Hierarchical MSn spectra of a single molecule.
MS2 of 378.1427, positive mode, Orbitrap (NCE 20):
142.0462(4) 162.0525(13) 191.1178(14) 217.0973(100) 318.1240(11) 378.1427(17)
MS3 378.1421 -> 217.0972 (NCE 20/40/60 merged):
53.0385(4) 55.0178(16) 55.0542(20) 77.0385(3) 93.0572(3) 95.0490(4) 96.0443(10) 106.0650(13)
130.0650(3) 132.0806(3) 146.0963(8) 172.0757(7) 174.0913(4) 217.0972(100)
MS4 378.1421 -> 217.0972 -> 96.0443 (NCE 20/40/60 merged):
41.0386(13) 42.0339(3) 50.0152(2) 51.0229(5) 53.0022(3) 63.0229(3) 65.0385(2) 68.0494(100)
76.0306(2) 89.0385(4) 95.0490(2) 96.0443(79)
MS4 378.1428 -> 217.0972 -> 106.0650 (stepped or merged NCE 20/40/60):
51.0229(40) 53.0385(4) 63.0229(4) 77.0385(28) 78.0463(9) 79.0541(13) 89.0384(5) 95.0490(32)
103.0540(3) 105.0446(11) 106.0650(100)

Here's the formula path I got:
C19H19F3N3O2+ -(C7H6F3N)-> C12H13N2O2+ -(C7H7NO)-> C5H6NO+
C19H19F3N3O2+ -(C7H6F3N)-> C12H13N2O2+ -(C5H5NO2)-> C7H8N+
1. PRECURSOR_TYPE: [M+H]+
2. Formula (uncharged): C19H18F3N3O2
3. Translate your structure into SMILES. C1(CNC(=O)Nc2ccccc2C(F)(F)F)CC(=O)N(c2ccccc2)C1
